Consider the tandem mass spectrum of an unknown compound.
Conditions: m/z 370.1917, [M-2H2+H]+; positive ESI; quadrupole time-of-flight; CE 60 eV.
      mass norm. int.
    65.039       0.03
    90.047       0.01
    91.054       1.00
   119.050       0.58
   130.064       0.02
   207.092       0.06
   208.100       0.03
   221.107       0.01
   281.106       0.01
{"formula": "C24H27N3O", "smiles": "Cc1[nH]c2ccccc2c1C1=CCN(Cc2cccc(C(=O)N(C)C)c2)CC1", "name": "N,N-dimethyl-3-{[4-(2-methyl-1H-indol-3-yl)-1,2,3,6-tetrahydropyridin-1-yl]methyl}benzamide"}
